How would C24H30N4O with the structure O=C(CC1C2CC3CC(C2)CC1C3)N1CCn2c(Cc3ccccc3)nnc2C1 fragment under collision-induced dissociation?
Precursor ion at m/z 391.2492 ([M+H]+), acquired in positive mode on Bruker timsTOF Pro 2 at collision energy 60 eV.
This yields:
```text
391.2507;146 (C24H31N4O+)
215.1302;800 (C12H15N4+)
198.1036;39 (C12H12N3+)
172.0880;1000 (C10H10N3+)
160.0879;136 (C9H10N3+)
149.1333;158 (C11H17+)
144.0819;151
135.1176;793 (C10H15+)
121.1021;34 (C9H13+)
118.0658;145
107.0862;229 (C8H11+)
93.0705;289 (C7H9+)
91.0547;360 (C7H7+)
81.0703;100 (C6H9+)
79.0546;141 (C6H7+)
77.0391;82 (C6H5+)
```
